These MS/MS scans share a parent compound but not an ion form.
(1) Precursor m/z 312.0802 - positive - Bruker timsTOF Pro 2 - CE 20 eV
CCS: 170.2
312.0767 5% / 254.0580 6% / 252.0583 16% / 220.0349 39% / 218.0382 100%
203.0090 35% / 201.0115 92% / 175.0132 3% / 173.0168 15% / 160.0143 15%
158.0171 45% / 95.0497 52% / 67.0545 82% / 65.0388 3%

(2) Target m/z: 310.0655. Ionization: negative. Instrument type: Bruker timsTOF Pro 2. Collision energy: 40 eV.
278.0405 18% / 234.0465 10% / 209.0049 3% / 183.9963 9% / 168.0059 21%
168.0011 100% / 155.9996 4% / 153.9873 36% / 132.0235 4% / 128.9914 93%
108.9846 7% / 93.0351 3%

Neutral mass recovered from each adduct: 311.0729 from 312.0802 as [M+H]+; 311.0728 from 310.0655 as [M-H]-.
- Which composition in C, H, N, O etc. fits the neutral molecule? C15H15ClFNO3
- Note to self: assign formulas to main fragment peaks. from the [M+H]+ precursor, 252.0583 C13H12ClFNO+; 218.0382 C9H10ClFNO2+; 201.0115 C9H7ClFO2+; 158.0171 C7H6ClFN+; 67.0545 C5H7+
- Identify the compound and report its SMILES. COC(=O)C(NC(=O)C1CC=CC1)c1ccc(Cl)c(F)c1
